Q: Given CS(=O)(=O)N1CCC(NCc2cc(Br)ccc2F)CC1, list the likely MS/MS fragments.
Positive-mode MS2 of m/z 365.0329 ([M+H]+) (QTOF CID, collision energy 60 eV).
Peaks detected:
<5% | 68.0505; 80.0495; 82.0641; 83.0730
5-30% | 107.0299; 108.0374
>30% | 84.0814; 186.9564
